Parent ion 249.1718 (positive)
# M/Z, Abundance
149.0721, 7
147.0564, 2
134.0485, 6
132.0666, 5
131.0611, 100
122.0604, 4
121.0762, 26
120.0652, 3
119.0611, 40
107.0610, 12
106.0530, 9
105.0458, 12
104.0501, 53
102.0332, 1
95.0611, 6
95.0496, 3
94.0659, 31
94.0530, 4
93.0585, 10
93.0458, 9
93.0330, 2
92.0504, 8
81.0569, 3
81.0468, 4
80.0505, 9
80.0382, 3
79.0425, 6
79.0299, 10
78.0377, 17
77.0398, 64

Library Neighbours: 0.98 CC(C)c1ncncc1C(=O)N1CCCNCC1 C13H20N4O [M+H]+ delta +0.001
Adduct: [M+H]+
Formula: C13H20N4O
Fragments: 131.0611 C8H7N2+; 121.0762 C7H9N2+; 119.0611 C7H7N2+; 107.0610 C6H7N2+; 105.0458 C6H5N2+; 104.0501 C7H6N+; 94.0659 C6H8N+; 93.0585 C6H7N+
Smiles: CC(C)c1ncncc1C(=O)N(C)C1CCNC1
Instrument: Bruker timsTOF Pro 2
Collision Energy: 60 eV
Ccs: 163.6
